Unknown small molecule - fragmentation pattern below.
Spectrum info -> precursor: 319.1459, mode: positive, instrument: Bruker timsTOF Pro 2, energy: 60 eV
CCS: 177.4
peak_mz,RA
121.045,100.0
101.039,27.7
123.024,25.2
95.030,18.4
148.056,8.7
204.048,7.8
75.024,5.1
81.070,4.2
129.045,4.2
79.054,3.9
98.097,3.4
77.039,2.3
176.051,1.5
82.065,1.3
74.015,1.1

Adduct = [M+H]+
Neutral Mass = 318.1380
Precursor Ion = C17H20FN2O3+
Fragments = 148.056 C9H7FN+; 129.045 C8H5N2+; 95.030 C6H4F+; 81.070 C6H9+; 79.054 C6H7+
Diagnostic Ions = 77.039 = phenyl
Formula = C17H19FN2O3
Rdbe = 9
Groups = amide, alcohol, benzene ring, pyrrolidine, aryl fluoride
Smiles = CC1(C)C(O)CCN1C(=O)Cc1coc(-c2ccc(F)cc2)n1
